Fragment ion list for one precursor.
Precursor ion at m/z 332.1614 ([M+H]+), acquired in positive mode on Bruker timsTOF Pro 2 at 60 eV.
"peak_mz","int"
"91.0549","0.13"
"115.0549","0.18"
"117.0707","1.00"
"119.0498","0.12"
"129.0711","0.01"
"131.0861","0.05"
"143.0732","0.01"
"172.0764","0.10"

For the [M+H]+ case the neutral comes to 332.1614 - 1.0073 = 331.1541 Da.
Accurate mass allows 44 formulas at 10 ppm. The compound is C17H21N3O4 (+2.8 ppm, 9 rings plus double bonds).
Peak-by-peak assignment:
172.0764 C11H10NO+, loss of C6H12N2O3
91.0549 C7H7+, loss of C10H15N3O4
Result: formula C17H21N3O4, SMILES COCC(NC(=O)CCc1ncc(-c2ccc(C)cc2)o1)C(N)=O
